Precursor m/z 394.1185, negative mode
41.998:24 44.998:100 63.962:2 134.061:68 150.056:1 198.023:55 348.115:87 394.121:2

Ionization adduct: [M+HCOO]-
Which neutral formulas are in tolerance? C15H19N5O3S (-1.6 ppm), C15H25ClNO4P (-1.9 ppm), C14H23NO7S (+2.2 ppm), C17H20ClN3O3 (+2.8 ppm); 39 CHNOPSFCl formulas within 5 ppm
What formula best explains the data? C15H19N5O3S
Key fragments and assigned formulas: 348.115 C15H18N5O3S-, 198.023 C8H8NO3S-, 134.061 C8H8NO-
Telltale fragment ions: 41.998 = cyanate
Any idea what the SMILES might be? Cc1ccc(S(=O)(=O)N2CCCC2c2nncn2C)cc1C(N)=O
Instrument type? Orbitrap ID-X, MSn scans merged into one pseudo-MS2
Which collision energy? stepped or merged NCE 15/20/40/60
